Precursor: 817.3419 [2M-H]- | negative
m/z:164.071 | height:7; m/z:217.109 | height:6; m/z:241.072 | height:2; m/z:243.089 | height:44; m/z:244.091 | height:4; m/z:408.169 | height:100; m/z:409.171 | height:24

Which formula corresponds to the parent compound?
C21H23N5O4
Connectivity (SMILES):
COC(=O)c1ccc(C)c(NC(=O)CCc2c(C)nc3c(C(N)=O)cnn3c2C)c1
Instrument:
Bruker timsTOF Pro 2
Collision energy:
stepped 20/40/60 eV
CCS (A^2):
278.1
